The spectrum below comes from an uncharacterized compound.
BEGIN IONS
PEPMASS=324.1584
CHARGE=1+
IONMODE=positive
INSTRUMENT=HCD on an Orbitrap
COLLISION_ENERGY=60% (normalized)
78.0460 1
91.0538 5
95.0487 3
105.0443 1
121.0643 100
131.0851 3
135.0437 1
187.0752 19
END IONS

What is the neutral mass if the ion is [M+H]+? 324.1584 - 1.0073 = 323.1511 Da.
Searched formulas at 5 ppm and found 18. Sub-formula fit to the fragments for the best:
C14H22N5O2P 0.0 ppm, 100%
C15H22ClN5O -0.5 ppm, 100%
C13H18FN7O2 +1.6 ppm, 100%
C20H21NO3 -3.2 ppm, 99%
Candidate C20H21NO3 preferred (-3.2 ppm, RDBE 11); candidates such as C14H22N5O2P achieve the same coverage only with more heteroatom kinds.
So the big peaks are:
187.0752 C12H11O2+, loss of C8H11NO
131.0851 C10H11+, loss of C10H11NO3
121.0643 C8H9O+, loss of C12H13NO2; methoxybenzyl
95.0487 C6H7O+, loss of C14H15NO2
91.0538 C7H7+, loss of C13H15NO3; benzyl/tropylium
Fragment-to-structure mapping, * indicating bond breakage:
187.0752 *C(=O)c1oc2c(C)c(C)ccc2c1C
121.0643 *Cc1ccc(OC)cc1
95.0487 *Oc1ccc(*)cc1
91.0538 *Cc1ccc(*)cc1
It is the C20H21NO3 compound drawn as COc1ccc(CNC(=O)c2oc3c(C)c(C)ccc3c2C)cc1.
